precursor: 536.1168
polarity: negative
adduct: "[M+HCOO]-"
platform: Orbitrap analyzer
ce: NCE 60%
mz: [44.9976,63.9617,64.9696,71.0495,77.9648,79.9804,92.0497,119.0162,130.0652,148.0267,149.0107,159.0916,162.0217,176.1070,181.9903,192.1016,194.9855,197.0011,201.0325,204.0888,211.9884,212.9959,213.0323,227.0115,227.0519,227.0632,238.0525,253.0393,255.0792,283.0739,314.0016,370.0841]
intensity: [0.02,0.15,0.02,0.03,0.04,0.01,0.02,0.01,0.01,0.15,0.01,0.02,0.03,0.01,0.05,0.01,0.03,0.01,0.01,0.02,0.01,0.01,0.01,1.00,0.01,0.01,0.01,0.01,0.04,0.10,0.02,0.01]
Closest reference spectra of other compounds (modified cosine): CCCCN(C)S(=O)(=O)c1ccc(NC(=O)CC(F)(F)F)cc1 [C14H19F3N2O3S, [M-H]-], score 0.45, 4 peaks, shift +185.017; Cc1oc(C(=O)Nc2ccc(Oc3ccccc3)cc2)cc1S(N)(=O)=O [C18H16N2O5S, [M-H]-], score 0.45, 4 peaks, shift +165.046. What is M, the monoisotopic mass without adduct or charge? 491.1185. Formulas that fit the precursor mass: C22H25N3O6S2 (+0.2 ppm), C14H22Cl2F3N9O3 (+2.3 ppm), C18H18F5N7O2S (+4.7 ppm); 197 CHNOPSFCl formulas within 5 ppm. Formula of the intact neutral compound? C22H25N3O6S2. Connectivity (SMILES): COc1ccc(N2C(=O)C(C)(C)CS2(=O)=O)cc1S(=O)(=O)NCCc1c[nH]c2ccccc12.
